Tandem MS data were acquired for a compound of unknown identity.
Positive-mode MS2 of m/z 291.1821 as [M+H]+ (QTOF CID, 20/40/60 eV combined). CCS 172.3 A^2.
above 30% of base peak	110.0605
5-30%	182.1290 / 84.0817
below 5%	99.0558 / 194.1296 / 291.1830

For [M+H]+ the neutral molecule weighs 291.1821 - 1.0073 = 290.1748.
Mass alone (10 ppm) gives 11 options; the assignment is C15H22N4O2, error +1.9 ppm, RDBE 7.
Here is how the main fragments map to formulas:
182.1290 C9H16N3O+, loss of C6H7NO
110.0605 C6H8NO+, loss of C9H15N3O
84.0817 C5H10N+, loss of C10H13N3O2
Parts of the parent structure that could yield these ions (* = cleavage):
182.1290 *NC1CCCC1Oc1cnn(C)c1
110.0605 *Cc1oc(C)nc1C
84.0817 *NC1CCCC1*
Everything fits (1S,2R)-N-[(2,4-dimethyl-1,3-oxazol-5-yl)methyl]-2-[(1-methyl-1H-pyrazol-4-yl)oxy]cyclopentan-1-amine, C15H22N4O2, SMILES Cc1nc(C)c(CNC2CCCC2Oc2cnn(C)c2)o1.
